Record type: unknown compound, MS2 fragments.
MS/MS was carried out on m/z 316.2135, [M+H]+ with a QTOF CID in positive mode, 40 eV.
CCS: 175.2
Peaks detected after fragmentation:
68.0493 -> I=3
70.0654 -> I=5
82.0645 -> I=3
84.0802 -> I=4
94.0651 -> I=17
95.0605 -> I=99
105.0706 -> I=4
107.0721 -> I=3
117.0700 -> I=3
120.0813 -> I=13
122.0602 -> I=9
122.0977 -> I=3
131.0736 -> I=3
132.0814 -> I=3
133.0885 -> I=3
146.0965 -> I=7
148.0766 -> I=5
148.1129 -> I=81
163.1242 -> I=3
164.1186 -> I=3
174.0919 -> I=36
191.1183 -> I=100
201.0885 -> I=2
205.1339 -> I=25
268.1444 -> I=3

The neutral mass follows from [M+H]+ as 316.2135 - 1.0073 = 315.2062 Da.
Considering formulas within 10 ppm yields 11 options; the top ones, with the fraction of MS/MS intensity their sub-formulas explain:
C17H25N5O +1.0 ppm, 99%
C14H26FN5O2 -2.6 ppm, 58%
C15H30N3O2P -4.3 ppm, 59%
C14H29N5OS -9.7 ppm, 57%
Of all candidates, C17H25N5O explains the product ions best (+1.0 ppm, RDBE 8).
Main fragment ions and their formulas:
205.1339 C12H17N2O+, loss of C5H9N3
191.1183 C11H15N2O+, loss of C6H11N3
174.0919 C11H12NO+, loss of C6H14N4
148.1129 C10H14N+, loss of C7H12N4O
95.0605 C5H7N2+, loss of C12H19N3O
Correct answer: CNC(=O)c1ccc(C2CCCCN2Cc2n[nH]cc2C)n1C with formula C17H25N5O
Closely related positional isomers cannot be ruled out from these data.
